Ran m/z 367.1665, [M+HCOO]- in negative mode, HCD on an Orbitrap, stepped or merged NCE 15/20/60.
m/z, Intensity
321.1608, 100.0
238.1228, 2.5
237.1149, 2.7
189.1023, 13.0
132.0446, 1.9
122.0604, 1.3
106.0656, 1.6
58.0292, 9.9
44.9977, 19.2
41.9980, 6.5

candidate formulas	C11H24FN6O2P (+0.2 ppm), C20H22N2O2 (+0.5 ppm), C13H22N8S (-1.6 ppm), C14H28Cl2N4 (-2.5 ppm), C15H22F4N2O (+4.6 ppm); 14 CHNOPSFCl formulas within 5 ppm
formula	C20H22N2O2
fragments	321.1608 C20H21N2O2-; 58.0292 C2H4NO-; 41.9980 CNO-
diagnostic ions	41.9980 = cyanate
smiles	N(C(=O)CCc1ccccc1)c1ccc(CC(=O)NC2CC2)cc1
